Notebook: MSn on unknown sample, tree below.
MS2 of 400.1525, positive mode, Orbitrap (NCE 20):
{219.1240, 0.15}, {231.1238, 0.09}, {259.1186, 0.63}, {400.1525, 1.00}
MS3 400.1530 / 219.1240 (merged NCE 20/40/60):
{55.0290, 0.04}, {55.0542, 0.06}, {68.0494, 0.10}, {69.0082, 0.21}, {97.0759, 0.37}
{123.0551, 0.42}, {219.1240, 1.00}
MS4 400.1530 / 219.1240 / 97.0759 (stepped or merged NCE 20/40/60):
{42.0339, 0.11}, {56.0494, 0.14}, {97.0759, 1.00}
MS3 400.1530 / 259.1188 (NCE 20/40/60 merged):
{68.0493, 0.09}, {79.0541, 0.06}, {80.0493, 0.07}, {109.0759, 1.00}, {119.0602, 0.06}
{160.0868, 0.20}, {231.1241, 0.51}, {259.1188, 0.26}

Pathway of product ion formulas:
C20H23ClN5O2+, minus C9H8ClNO gives C11H15N4O+, minus C6H6N2O gives C5H9N2+
C20H23ClN5O2+, minus C7H8ClN gives C13H15N4O2+
- How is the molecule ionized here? [M+H]+
- Predicted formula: C20H22ClN5O2
- Write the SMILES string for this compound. Cc1cc(C)n(-c2nc(C)c(C)c(=O)n2CC(=O)NCc2ccccc2Cl)n1
